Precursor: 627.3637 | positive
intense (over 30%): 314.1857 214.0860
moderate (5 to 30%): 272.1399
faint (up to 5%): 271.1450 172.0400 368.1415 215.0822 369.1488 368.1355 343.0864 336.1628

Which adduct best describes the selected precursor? [2M+H]+. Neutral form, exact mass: 313.1790. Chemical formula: C18H23N3O2. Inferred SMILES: O(CCC)c1nc2ccccc2cc1C(=O)N1CCCNCC1. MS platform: Bruker timsTOF Pro 2. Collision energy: 40 eV. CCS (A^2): 252.8.
